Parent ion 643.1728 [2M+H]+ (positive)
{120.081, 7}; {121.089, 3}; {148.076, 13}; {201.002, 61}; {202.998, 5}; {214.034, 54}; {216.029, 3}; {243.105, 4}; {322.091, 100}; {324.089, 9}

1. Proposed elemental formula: C16H16FNO3S
2. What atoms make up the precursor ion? C32H33F2N2O6S2+
3. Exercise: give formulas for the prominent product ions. 322.091 C16H17FNO3S+, 201.002 C8H6FO3S+, 148.076 C9H10NO+, 120.081 C8H10N+
4. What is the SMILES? Cc1cccc(N(C)C(=O)c2cc(S(C)(=O)=O)ccc2F)c1
5. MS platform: Bruker timsTOF Pro 2
6. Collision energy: 60 eV
7. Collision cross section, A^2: 232.3
